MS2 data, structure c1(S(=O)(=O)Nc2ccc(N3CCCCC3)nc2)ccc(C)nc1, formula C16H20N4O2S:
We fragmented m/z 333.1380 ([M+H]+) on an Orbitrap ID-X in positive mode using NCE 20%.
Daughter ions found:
333.1382 | 100 C16H21N4O2S+ / 269.1766 | 7 / 184.0872 | 5 / 177.1263 | 20 / 176.1184 | 46 C10H14N3+
